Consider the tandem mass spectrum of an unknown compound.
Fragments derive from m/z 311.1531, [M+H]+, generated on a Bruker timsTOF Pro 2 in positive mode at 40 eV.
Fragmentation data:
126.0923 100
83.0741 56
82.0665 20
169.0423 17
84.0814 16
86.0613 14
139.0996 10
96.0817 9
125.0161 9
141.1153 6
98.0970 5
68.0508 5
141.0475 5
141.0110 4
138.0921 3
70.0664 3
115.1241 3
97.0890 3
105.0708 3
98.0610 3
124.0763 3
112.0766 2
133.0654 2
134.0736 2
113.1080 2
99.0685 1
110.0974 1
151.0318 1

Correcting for [M+H]+, the parent compound comes out at 311.1531 - 1.0073 = 310.1458 Da.
formula_candidates=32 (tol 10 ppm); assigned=C16H23ClN2O2; error=+3.3 ppm; rdbe=6
Can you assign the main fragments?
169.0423 C9H10ClO+, loss of C7H14N2O
139.0996 C8H13NO+, loss of C8H11ClNO
126.0923 C7H12NO+, loss of C9H12ClNO
125.0161 C7H6Cl+, loss of C9H18N2O2; chlorobenzyl
96.0817 C6H10N+, loss of C10H14ClNO2
86.0613 C4H8NO+, loss of C12H16ClNO
84.0814 C5H10N+, loss of C11H14ClNO2
83.0741 C5H9N+, loss of C11H15ClNO2
82.0665 C5H8N+, loss of C11H16ClNO2
Fragment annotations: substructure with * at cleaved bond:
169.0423 *C(C)Oc1ccc(Cl)cc1C
139.0996 *CC1CCN(C(=O)C(*)C)C1
126.0923 *C1CCN(C(=O)C(*)C)C1
125.0161 *c1ccc(Cl)cc1C
The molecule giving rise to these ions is CNCC1CCN(C(=O)C(C)Oc2ccc(Cl)cc2C)C1 (C16H23ClN2O2).
